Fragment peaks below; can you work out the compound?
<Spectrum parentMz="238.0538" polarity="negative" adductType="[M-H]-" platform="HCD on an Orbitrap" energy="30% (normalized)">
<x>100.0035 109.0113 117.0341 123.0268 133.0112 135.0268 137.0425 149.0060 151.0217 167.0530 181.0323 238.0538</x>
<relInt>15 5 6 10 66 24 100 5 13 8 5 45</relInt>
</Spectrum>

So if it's [M-H]-, the molecule itself is 238.0538 + 1.0073 = 239.0611 Da.
5 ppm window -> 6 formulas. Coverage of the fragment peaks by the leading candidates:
C6H14ClN5OS +1.3 ppm, 4%
C9H15F2NS2 -1.3 ppm, 51%
C11H13NO3S -2.2 ppm, 100%
C8H11F2NO5 +2.3 ppm, 6%
C9H7F2N5O -3.3 ppm, 4%
m/z 151.0217: C8H7OS- (C11H13NO3S); unassigned (C9H15F2NS2).
C11H13NO3S explains the most fragment signal, so it is taken as the formula (-2.2 ppm, 6 rings plus double bonds).
Peak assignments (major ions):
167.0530 C9H11OS-, loss of C2HNO2
151.0217 C8H7OS-, loss of C3H5NO2
149.0060 C8H5OS-, loss of C3H7NO2
137.0425 C8H9S-, loss of C3H3NO3
135.0268 C8H7S-, loss of C3H5NO3
133.0112 C8H5S-, loss of C3H7NO3
123.0268 C7H7S-, loss of C4H5NO3
109.0113 C6H5S-, loss of C5H7NO3
100.0035 C3H2NO3-, loss of C8H10S
Candidate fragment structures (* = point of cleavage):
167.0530 *C(=O)c1cc2c(s1)CCCC2
137.0425 *c1cc2c(s1)CCCC2
135.0268 *c1cc2c(s1)CCCC2
100.0035 *C(=O)NCC(=O)O
Name: 2-(4,5,6,7-tetrahydro-1-benzothiophen-2-ylformamido)acetic acid; Formula: C11H13NO3S; SMILES: O=C(O)CNC(=O)c1cc2c(s1)CCCC2
